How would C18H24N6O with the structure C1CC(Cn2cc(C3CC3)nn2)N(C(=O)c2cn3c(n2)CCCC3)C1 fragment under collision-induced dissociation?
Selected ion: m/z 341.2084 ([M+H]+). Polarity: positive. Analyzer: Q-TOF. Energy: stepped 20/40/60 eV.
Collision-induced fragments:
107.0250  5 | 121.0772  2 | 148.1129  4 | 149.0722  81 | 232.1456  100 | 313.2035  9 | 341.2100  5
CCS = 181.4
